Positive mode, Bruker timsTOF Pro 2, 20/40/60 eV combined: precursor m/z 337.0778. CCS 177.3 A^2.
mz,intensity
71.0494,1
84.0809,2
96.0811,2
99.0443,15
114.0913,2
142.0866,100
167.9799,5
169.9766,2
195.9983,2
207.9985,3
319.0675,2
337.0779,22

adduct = [M+H]+
neutral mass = 336.0699
precursor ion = C16H18ClN2O2S+
fragments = 207.9985 C10H7ClNS+; 142.0866 C7H12NO2+; 99.0443 C5H7O2+
formula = C16H17ClN2O2S
rdbe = 9
groups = carboxylic acid; tertiary amine; benzene ring; piperidine; thiazole; aryl chloride
smiles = O=C(O)C1CCCN(Cc2nc(-c3cccc(Cl)c3)cs2)C1
